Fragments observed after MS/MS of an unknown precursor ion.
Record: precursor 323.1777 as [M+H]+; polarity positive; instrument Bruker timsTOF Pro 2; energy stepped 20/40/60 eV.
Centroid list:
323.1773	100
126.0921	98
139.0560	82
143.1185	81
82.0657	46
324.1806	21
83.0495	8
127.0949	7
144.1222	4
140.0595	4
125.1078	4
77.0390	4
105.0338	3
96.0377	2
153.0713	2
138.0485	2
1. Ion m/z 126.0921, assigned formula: C7H12NO+
2. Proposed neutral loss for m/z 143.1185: C10H9FO2
3. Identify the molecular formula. C17H23FN2O3
4. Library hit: 2-{1-[3-(3-fluoro-4-methoxyphenyl)propanoyl]piperidin-4-yl}acetamide
5. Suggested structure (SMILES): COc1ccc(CCC(=O)N2CCC(CC(N)=O)CC2)cc1F
